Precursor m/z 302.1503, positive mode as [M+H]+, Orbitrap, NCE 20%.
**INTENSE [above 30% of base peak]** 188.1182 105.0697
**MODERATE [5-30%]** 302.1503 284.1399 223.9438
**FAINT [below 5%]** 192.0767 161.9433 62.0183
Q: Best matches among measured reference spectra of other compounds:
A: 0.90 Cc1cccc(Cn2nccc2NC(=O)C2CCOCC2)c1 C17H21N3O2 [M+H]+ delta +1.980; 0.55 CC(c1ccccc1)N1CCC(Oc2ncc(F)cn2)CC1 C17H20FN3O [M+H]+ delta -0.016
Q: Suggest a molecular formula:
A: C16H19N3O3
Q: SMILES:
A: Cc1ccccc1Cn1ccc(NC(=O)CCCC(=O)O)n1
